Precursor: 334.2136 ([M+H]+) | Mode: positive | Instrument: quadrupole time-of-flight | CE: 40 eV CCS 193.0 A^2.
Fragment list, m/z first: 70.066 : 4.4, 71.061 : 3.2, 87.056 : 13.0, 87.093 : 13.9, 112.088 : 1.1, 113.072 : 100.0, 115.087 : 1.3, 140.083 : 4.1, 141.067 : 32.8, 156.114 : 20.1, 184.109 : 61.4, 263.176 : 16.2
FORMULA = C18H27N3O3
SMILES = CC1C(=O)NCCN1C(=O)NCCOc1cccc(C(C)(C)C)c1
